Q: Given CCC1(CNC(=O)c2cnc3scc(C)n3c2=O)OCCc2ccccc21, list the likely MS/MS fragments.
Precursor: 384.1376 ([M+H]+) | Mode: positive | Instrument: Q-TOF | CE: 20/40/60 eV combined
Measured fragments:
MZ,RA,Ion
98.006,0.03,
125.017,0.58,C5H5N2S+
128.062,0.02,C10H8+
129.070,0.12,C10H9+
142.078,0.03,C11H10+
157.102,0.09,C12H13+
174.128,0.02,C12H16N+
175.112,0.10,C12H15O+
193.007,1.00,C8H5N2O2S+
210.034,0.21,
384.138,0.28,C20H22N3O3S+
